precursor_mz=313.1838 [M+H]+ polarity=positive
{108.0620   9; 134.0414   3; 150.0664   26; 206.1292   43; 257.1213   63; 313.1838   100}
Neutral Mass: 312.1762
Formula: C15H22F2N4O
Precursor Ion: C15H23F2N4O+
Fragments: 257.1213 C11H15F2N4O+, 206.1292 C11H16N3O+, 150.0664 C7H8N3O+
Groups: urea; pyrrolidine; pyrazole
Smiles: FC1(F)CCN(C(=O)Nc2cnn(C(C)CC)c2C2CC2)C1
Instrument: Orbitrap ID-X
Collision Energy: 20% (normalized)
